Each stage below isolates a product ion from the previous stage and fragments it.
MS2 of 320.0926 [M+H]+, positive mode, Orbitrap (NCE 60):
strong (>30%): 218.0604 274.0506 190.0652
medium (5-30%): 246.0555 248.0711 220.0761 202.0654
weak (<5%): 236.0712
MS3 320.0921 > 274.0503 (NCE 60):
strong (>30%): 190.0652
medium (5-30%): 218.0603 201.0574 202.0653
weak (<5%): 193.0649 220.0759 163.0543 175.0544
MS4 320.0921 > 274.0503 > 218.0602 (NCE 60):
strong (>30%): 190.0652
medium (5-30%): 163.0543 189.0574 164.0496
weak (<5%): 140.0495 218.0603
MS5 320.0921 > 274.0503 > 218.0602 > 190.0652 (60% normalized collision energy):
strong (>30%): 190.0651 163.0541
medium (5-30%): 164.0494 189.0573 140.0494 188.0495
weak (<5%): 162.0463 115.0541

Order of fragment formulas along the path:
C19H14NO4+ -(C2H6O)-> C17H8NO3+ -(C2O2)-> C15H8NO+ -(CO)-> C14H8N+
- From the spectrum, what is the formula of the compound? C19H13NO4
- Ontology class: Benzenoids / Anthracenes
- Enter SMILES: O=c1[nH]c2cccc3c2c(c1C(=O)OCC)-c1ccccc1C3=O
- Name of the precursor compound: NQDI-1
